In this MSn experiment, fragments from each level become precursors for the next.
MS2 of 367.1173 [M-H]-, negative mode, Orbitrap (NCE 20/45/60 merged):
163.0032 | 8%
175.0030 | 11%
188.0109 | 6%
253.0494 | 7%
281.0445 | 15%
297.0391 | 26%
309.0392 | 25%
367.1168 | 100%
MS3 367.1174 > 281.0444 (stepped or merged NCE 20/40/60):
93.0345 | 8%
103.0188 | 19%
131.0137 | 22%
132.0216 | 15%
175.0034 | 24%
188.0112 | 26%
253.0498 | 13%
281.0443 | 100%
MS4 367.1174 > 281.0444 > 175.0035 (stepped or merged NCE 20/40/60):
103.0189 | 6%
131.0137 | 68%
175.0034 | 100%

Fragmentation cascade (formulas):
C21H19O6- -(C5H10O)-> C16H9O5- -(C7H6O)-> C9H3O4-
FORMULA	C21H20O6
CLASS	Flavonoids / Flavones
NP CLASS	Shikimates and Phenylpropanoids / Flavonoids
NAME	Icaritin
SMILES	COc1ccc(-c2oc3c(CC=C(C)C)c(O)cc(O)c3c(=O)c2O)cc1
